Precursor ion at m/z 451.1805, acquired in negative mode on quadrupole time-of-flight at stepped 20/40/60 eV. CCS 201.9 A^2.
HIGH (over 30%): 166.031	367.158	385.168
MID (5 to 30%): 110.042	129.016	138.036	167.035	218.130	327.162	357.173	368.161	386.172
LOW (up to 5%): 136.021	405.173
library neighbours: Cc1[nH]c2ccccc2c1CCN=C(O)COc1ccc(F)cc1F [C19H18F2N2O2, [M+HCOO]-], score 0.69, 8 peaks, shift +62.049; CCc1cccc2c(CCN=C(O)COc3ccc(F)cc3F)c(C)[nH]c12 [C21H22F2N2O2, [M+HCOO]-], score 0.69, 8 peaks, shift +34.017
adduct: [M+HCOO]-
neutral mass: 406.1816
formula: C20H24F2N4O3
precursor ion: C21H25F2N4O5-
fragments: 385.168 C20H22FN4O3-, 367.158 C20H20FN4O2-, 166.031 C8H5FNO2-
smiles: c1cc(F)cc(F)c1OCC(=O)NCC1CCn2ncc(C(=O)NC(C)C)c2C1
